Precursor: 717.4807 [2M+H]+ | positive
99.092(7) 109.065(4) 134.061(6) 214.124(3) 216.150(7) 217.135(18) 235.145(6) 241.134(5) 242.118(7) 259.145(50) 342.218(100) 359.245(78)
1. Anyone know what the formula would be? C20H30N4O2
2. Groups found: amide, tertiary amine, benzene ring, piperazine
3. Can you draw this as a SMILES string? CN1CCN(Cc2ccc(C(=O)NC3CCCCC3C(N)=O)cc2)CC1
4. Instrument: Bruker timsTOF Pro 2
5. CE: 60 eV
6. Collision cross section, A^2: 262.1
